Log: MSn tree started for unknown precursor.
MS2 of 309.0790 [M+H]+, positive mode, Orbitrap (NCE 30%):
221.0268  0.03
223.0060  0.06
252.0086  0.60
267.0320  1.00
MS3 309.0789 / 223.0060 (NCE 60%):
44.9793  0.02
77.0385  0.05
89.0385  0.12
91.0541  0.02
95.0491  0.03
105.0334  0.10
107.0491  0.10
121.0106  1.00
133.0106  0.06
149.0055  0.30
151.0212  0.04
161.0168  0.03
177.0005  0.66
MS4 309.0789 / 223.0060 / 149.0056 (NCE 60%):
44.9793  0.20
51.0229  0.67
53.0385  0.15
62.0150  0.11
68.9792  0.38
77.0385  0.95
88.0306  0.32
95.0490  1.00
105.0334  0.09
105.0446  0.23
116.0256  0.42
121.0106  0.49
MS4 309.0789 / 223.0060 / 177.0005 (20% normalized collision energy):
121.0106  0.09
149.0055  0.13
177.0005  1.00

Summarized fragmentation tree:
C15H17O5S+, minus C5H10O gives C10H7O4S+, minus CH2O2 gives C9H5O2S+
FORMULA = C15H16O5S
CLASS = Organoheterocyclic compounds > Isothiochromenes
SMILES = COc1ccc2cc(C(=O)OC(C)C)sc(=O)c2c1OC
